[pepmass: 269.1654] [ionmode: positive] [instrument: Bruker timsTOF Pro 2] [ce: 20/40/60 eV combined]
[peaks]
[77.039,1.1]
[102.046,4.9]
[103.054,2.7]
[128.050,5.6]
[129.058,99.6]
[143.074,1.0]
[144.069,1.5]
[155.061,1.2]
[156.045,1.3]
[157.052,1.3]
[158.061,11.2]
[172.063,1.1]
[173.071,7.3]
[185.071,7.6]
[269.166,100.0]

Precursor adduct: [M+H]+. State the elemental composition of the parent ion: C17H21N2O+. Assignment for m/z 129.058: C9H7N+. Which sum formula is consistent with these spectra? C17H20N2O. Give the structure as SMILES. CC(C)(CNC(=O)c1cccc2cnccc12)C1CC1.
